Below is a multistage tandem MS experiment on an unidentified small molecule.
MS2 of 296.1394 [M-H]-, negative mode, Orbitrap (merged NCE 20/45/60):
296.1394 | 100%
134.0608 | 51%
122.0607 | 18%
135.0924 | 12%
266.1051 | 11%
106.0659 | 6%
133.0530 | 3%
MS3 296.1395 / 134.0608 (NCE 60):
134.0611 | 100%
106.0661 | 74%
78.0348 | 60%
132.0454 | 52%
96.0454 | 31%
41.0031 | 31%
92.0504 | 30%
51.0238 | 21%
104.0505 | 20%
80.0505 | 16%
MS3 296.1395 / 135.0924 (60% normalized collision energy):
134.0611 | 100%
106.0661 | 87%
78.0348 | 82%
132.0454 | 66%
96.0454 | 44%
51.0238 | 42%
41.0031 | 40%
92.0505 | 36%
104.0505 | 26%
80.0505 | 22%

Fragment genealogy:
C17H18N3O2-, minus C9H10N2O gives C8H8NO-
C17H18N3O2-, minus C9H7NO2 gives C8H11N2-
- MolecularFormula: C17H19N3O2
- What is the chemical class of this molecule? Anilides
- SMILES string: CNCc1ccc(NC(=O)c2c[nH]c3c2C(=O)CCC3)cc1
